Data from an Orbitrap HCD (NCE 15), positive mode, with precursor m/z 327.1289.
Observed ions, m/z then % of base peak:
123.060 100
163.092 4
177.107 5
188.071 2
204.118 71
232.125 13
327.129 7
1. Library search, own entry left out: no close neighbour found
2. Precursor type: [M+H]+
3. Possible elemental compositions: C12H13F3N8 (+0.3 ppm), C22H15FN2 (-0.9 ppm), C14H19FN4O2S (+1.1 ppm); 24 CHNOPSFCl formulas within 5 ppm
4. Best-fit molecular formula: C14H19FN4O2S
5. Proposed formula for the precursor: C14H20FN4O2S+
6. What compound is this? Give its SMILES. Cc1cc(F)ccc1Cn1cc(C(C)(C)NS(C)(=O)=O)nn1
